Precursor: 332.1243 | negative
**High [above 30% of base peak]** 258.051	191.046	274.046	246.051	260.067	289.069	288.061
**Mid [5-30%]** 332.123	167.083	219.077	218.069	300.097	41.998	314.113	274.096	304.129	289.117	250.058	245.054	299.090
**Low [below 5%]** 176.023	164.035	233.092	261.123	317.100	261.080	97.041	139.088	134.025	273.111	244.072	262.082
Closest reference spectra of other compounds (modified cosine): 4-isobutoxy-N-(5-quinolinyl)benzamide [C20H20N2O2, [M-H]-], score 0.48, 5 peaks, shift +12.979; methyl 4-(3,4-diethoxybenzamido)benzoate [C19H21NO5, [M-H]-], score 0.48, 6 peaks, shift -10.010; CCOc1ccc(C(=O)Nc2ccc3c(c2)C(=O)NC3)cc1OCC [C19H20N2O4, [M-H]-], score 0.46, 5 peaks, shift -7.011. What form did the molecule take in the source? [M-H]-. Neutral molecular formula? C16H19N3O5. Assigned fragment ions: 289.069 C13H11N3O5-; 288.061 C13H10N3O5-; 274.046 C12H8N3O5-; 260.067 C12H10N3O4-; 258.051 C12H8N3O4-; 246.051 C11H8N3O4-; 191.046 C9H7N2O3-; 167.083 C8H11N2O2-. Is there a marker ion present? 41.998 = cyanate. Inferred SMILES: COC1=Cc2c(nc3n(c2=O)C(C)C(=O)NC3(O)C(C)C)OC=C1. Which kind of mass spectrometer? Orbitrap ID-X. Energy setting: NCE 20.
